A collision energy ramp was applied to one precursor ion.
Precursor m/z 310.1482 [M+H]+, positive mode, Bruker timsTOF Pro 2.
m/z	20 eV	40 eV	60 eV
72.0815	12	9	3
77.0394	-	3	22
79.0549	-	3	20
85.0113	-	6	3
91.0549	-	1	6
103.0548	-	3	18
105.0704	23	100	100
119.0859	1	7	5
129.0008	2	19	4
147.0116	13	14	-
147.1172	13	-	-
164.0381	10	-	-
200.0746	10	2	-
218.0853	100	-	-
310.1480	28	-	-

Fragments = 218.0853 C9H16NO3S+; 164.0381 C5H10NO3S+; 147.1172 C11H15+; 147.0116 C5H7O3S+; 129.0008 C5H5O2S+; 79.0549 C6H7+; 77.0394 C6H5+; 72.0815 C4H10N+
Formula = C16H23NO3S
Smiles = C1C(C(=O)NCC(C)(C)c2ccccc2C)CCS1(=O)=O
